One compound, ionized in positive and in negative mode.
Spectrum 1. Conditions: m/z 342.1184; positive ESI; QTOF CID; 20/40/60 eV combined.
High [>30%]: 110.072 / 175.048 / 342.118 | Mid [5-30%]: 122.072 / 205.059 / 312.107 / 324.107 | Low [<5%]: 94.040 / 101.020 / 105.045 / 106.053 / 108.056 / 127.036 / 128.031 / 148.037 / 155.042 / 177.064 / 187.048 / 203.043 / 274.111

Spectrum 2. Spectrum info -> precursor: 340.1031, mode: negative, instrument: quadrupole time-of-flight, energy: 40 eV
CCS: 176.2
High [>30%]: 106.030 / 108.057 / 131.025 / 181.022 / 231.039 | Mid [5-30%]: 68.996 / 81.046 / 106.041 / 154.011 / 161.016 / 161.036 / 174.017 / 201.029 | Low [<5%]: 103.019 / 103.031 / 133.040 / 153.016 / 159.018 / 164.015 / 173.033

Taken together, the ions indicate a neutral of 341.1111 from 342.1184 as [M+H]+, 341.1104 from 340.1031 as [M-H]-.
{"formula": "C14H14F3N5O2", "fragments": "from the [M+H]+ precursor, 324.107 C14H13F3N5O+, 312.107 C13H13F3N5O+, 205.059 C8H8F3N2O+, 175.048 C7H6F3N2+, 110.072 C5H8N3+", "smiles": "O=C(Cn1nc(C(F)(F)F)c2c1CCOC2)N1CCn2nccc21"}
